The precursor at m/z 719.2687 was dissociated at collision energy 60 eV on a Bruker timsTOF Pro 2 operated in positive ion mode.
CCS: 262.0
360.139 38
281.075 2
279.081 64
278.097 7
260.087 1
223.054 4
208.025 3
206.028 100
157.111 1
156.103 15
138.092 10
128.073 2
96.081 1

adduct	[2M+H]+
formula	C18H21N3O3S
smiles	O=C1CCSc2ccc(C(=O)N3CC(NC(=O)C4CCC4)C3)cc2N1
